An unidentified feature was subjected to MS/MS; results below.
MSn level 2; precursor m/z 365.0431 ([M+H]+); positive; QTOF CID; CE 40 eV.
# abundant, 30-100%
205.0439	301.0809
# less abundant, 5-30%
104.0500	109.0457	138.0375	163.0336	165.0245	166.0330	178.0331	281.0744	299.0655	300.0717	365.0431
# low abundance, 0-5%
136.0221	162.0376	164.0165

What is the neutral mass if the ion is [M+H]+? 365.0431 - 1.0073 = 364.0358 Da.
Elemental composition C16H13FN2O3S2 (+1.8 ppm, RDBE 11), picked from 171 formulas within 10 ppm.
Explaining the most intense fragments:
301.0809 C16H14FN2OS+, loss of sulfur dioxide (O2S)
299.0655 C16H12FN2OS+, loss of H2O2S
281.0744 C16H13N2OS+, loss of FHO2S
109.0457 C7H6F+, loss of C9H8N2O3S2; fluorobenzyl
Which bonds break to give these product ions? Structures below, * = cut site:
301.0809 *CCc1c(C*)sc2nc(Cc3ccccc3F)[nH]c(=O)c12
299.0655 *CCc1c(C*)sc2nc(Cc3ccccc3F)[nH]c(=O)c12
109.0457 *Cc1ccccc1F
ID: O=c1[nH]c(Cc2ccccc2F)nc2sc3c(c12)CCS(=O)(=O)C3  FORMULA: C16H13FN2O3S2
